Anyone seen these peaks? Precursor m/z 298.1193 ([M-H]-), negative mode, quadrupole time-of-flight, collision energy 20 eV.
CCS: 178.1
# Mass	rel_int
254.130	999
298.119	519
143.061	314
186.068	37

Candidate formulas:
C16H17N3O3 (-1.4 ppm), C8H19ClFN7O2 (-2.3 ppm), C9H22FN5OS2 (+5.3 ppm); 31 CHNOPSFCl formulas within 10 ppm
Proposed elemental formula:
C16H17N3O3
What's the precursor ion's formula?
C16H16N3O3-
Major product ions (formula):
254.130 C15H16N3O-, 186.068 C10H8N3O-, 143.061 C9H7N2-
Loss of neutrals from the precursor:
CO2 (carbon dioxide) to 254.130
Identified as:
1-(1-phenyl-1H-imidazole-5-carbonyl)piperidine-3-carboxylic acid
Structure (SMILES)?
O=C(O)C1CCCN(C(=O)c2cncn2-c2ccccc2)C1
